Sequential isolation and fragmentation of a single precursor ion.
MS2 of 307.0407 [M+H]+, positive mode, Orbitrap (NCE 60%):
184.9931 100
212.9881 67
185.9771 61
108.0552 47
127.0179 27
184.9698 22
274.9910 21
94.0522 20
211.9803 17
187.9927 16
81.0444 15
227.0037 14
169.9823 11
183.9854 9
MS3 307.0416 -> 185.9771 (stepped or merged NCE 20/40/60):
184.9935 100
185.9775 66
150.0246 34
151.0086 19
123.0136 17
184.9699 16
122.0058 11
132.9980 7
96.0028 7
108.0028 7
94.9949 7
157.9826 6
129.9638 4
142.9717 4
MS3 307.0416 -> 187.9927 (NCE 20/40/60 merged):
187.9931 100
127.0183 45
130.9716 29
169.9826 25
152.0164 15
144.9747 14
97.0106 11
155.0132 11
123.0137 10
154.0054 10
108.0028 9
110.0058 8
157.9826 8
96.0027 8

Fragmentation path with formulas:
C13H12ClN4OS+ -(C6H7N3)-> C7H5ClNOS+
Molecular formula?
C13H11ClN4OS
Which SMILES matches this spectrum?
c1cnc(CNc2nc3c(OC)ccc(Cl)c3s2)nc1
Name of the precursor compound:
7-chloro-4-methoxy-N-[(pyrimidin-2-yl)methyl]-1,3-benzothiazol-2-amine
